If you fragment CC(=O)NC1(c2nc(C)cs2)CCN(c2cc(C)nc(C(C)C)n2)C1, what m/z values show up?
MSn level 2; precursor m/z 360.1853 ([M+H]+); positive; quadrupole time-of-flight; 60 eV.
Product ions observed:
mz=82.0650, h=16
mz=100.0215, h=20
mz=133.0760, h=26
mz=135.0919, h=15
mz=136.0870, h=19
mz=136.0995, h=18
mz=137.0986, h=15
mz=138.0376, h=33
mz=150.0375, h=65
mz=150.1029, h=17
mz=152.1187, h=31
mz=164.1186, h=79
mz=178.1343, h=23
mz=191.0635, h=29
mz=202.1342, h=23
mz=215.0634, h=27
mz=217.1450, h=17
mz=219.1604, h=27
mz=285.1171, h=100
mz=301.1477, h=54
CCS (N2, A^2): 191.9
